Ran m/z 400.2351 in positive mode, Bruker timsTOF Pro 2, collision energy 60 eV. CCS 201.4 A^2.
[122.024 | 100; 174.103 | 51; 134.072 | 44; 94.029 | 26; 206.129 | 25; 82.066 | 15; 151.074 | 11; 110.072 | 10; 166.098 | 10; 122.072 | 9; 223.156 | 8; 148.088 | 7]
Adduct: [M+H]+
Candidate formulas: C20H37Cl2F2N (+1.8 ppm), C21H29N5O3 (+2.0 ppm), C13H34ClN9OS (-4.3 ppm), C21H29F4N3 (-4.9 ppm), C18H31ClFN7 (-8.8 ppm); 54 CHNOPSFCl formulas within 10 ppm
Molecular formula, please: C21H29N5O3
Annotate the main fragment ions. 206.129 C11H16N3O+; 174.103 C10H12N3+; 134.072 C7H8N3+; 122.024 C6H4NO2+; 94.029 C5H4NO+
Structure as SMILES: COC1CC(CNC(=O)c2cccnc2OCC(C)C)N(c2cc(C)ncn2)C1
